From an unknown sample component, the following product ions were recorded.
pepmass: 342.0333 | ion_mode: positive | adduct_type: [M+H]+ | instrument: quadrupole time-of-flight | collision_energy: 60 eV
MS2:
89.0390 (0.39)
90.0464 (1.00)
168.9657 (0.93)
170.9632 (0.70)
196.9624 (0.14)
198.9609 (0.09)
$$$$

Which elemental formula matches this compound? C14H16BrNO4. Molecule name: methyl (2S,4R)-1-(4-bromo-2-methylbenzoyl)-4-hydroxypyrrolidine-2-carboxylate. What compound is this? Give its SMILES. COC(=O)C1CC(O)CN1C(=O)c1ccc(Br)cc1C.
